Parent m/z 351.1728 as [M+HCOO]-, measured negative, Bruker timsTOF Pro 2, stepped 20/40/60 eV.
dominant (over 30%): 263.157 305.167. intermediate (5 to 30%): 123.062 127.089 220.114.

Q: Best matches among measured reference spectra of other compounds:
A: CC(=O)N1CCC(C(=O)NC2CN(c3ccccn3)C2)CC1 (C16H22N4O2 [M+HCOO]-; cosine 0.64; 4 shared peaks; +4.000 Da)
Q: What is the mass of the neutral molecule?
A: 306.1744
Q: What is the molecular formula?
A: C17H23FN2O2
Q: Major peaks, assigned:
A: 305.167 C17H22FN2O2-, 263.157 C15H20FN2O-, 220.114 C13H15FNO-, 127.089 C6H11N2O-, 123.062 C8H8F-
Q: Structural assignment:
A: CC(=O)N1CCC(C)(C(=O)NCCc2ccc(F)cc2C)C1
